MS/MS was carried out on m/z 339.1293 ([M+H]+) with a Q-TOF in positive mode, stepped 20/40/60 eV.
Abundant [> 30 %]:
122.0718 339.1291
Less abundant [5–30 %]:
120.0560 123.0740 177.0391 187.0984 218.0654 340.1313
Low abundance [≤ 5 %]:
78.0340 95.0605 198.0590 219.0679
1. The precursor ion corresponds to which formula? C13H14F3N8+
2. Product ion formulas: 218.0654 C7H7F3N5+, 198.0590 C7H6F2N5+, 187.0984 C10H11N4+, 122.0718 C6H8N3+, 120.0560 C6H6N3+, 95.0605 C5H7N2+
3. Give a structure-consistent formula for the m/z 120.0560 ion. C6H6N3+
4. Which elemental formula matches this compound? C13H13F3N8
5. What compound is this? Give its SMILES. Cc1cc(NC2CCc3ncnn3C2)n2nc(C(F)(F)F)nc2n1
